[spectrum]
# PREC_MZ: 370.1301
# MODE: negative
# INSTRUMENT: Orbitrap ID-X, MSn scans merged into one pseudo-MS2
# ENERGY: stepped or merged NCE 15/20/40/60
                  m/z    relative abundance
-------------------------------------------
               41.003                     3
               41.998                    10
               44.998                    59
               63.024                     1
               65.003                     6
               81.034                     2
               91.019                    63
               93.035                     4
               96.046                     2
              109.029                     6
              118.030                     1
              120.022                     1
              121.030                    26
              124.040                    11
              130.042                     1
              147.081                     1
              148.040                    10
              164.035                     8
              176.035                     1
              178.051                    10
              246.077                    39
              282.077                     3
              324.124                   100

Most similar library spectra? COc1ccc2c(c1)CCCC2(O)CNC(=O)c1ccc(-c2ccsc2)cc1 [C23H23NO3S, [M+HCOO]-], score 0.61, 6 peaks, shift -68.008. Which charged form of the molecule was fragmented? [M+HCOO]-. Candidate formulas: C19H19NO4 (+1.5 ppm), C11H20F5NO4 (+2.0 ppm), C14H20ClN5O2 (+4.1 ppm); 19 CHNOPSFCl formulas within 5 ppm. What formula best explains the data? C19H19NO4. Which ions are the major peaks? 324.124 C19H18NO4-, 91.019 C6H3O-, 44.998 CHO2-. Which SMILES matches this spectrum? O=C(NCC(O)(c1ccccc1)C1CC1)c1ccc2c(c1)OCO2.
